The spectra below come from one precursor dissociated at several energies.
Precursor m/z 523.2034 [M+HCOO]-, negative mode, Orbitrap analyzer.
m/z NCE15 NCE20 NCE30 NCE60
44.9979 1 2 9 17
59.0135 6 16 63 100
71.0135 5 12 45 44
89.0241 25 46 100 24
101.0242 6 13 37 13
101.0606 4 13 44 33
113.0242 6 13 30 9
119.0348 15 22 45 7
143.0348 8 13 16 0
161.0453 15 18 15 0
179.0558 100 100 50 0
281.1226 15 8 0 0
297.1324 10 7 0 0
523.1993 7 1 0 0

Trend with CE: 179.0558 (C6H11O6-) dominant early, 59.0135 (C2H3O2-) dominant late.
{"fragments": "179.0558 C6H11O6-, 161.0453 C6H9O5-, 143.0348 C6H7O4-, 119.0348 C4H7O4-, 113.0242 C5H5O3-, 101.0606 C5H9O2-, 101.0242 C4H5O3-, 89.0241 C3H5O3-", "formula": "C21H34O12", "class": "Terpene glycosides", "name": "Kanokoside B", "smiles": "CC(C)CC(=O)OC1OC=C(COC2OC(CO)C(O)C(O)C2O)C2CC(O)C(O)(CO)C12", "reported_from": "Viburnum suspensum, Viburnum tinus"}
